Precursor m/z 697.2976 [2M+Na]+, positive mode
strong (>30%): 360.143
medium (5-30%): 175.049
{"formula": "C18H19N5O2", "fragments": "360.143 C18H19N5NaO2+; 175.049 C7H8N2NaO2+", "smiles": "CNC(=O)c1cc(OC2CCN(c3nccc(C)c3C#N)C2)ccn1", "instrument": "Bruker timsTOF Pro 2", "collision_energy": "60 eV", "ccs": "253.8"}
